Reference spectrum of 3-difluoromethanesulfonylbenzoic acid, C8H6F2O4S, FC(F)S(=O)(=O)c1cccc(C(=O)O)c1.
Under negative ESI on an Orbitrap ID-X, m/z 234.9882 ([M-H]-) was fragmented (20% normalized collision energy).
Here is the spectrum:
mz,intensity,formula
114.9666,100,CHF2O2S-
141.0011,49,C6H5O2S-
125.0061,23,C6H5OS-
234.9877,11,C8H5F2O4S-
